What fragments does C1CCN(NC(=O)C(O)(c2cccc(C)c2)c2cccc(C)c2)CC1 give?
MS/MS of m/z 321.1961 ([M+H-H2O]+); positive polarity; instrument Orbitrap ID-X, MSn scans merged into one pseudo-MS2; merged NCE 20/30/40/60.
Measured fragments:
strong (>30%): 84.081 99.092 165.070 180.093 194.096 195.117 208.112 237.115 321.197
medium (5-30%): 55.054 164.062 236.107
